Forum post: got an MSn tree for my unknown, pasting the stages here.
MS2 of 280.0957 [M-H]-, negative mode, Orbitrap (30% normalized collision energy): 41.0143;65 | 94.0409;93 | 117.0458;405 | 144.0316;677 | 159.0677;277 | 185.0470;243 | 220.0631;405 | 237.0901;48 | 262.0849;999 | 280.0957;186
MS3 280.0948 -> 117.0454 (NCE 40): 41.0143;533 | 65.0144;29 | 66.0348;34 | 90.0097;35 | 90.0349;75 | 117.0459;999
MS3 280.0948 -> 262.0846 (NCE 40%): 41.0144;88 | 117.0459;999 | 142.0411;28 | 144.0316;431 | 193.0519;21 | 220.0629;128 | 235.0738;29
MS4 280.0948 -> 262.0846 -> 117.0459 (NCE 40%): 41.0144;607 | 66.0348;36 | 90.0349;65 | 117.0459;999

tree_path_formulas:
C13H10N7O- -(H2O)-> C13H8N7-
Suggest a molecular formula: C13H11N7O. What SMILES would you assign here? Nc1nccnc1C(=O)Nc1ccccc1-c1ncn[nH]1.
